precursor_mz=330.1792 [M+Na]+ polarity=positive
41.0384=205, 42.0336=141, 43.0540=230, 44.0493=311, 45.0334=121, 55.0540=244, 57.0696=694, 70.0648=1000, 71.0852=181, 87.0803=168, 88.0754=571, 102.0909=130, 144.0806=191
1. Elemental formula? C16H25N3O3
2. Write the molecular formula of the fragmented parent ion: C16H25N3NaO3+
3. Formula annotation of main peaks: 88.0754 C4H10NO+, 71.0852 C5H11+, 70.0648 C4H8N+, 57.0696 C4H9+, 55.0540 C4H7+, 44.0493 C2H6N+, 43.0540 C3H7+, 41.0384 C3H5+
4. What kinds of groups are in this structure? amide; methoxy; piperidine
5. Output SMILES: COCC(C)(C)C(=O)N1CCCC(c2noc(C3CC3)n2)C1
6. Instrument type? Orbitrap ID-X
7. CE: 60% (normalized)
